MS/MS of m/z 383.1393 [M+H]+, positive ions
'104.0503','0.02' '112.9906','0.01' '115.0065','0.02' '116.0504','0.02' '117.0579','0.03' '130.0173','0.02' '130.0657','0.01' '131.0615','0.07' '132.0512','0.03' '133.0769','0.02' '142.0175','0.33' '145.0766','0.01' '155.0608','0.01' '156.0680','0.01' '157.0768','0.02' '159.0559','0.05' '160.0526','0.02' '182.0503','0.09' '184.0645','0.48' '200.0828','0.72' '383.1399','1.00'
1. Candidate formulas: C19H19ClN6O (+3.0 ppm), C13H26ClF3N2O3S (+4.0 ppm), C17H15FN8O2 (+4.8 ppm), C18H20F2N2O5 (-5.2 ppm), C24H21ClF2 (+5.3 ppm); 130 CHNOPSFCl formulas within 10 ppm
2. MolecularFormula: C19H19ClN6O
3. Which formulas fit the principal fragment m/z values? 184.0645 C8H11ClN3+, 159.0559 C9H7N2O+, 142.0175 C5H5ClN3+
4. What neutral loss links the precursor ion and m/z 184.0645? C11H9N3O
5. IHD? 13
6. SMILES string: Cc1cc(NC(=O)c2nc(N3CCCC3)ncc2Cl)n(-c2ccccc2)n1
7. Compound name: 5-chloro-N-(3-methyl-1-phenyl-1H-pyrazol-5-yl)-2-(pyrrolidin-1-yl)pyrimidine-4-carboxamide
8. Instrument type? Bruker timsTOF Pro 2
9. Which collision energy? 20/40/60 eV combined
